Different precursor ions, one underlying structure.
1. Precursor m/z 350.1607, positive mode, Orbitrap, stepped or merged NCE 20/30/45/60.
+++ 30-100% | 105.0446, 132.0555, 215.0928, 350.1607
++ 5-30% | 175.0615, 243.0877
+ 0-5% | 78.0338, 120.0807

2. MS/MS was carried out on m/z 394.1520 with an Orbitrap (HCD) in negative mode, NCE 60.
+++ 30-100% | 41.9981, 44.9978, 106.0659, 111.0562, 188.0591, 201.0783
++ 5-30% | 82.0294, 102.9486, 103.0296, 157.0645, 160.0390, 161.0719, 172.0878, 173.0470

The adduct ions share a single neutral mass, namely 349.1534 from 350.1607 as [M+H]+, 349.1538 from 394.1520 as [M+HCOO]-.
Formula: C19H19N5O2
Fragments: from the [M+H]+ precursor, 243.0877 C12H11N4O2+; 215.0928 C11H11N4O+; 175.0615 C8H7N4O+
Smiles: Cc1ccccc1NC(=O)Cn1nc(-c2cccnc2)n(C2CC2)c1=O
